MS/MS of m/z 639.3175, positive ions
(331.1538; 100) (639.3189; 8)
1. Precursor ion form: [2M+Na]+
2. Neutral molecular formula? C18H20N4O
3. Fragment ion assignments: 331.1538 C18H20N4NaO+
4. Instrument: Bruker timsTOF Pro 2
5. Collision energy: 20 eV
6. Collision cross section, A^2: 259.4
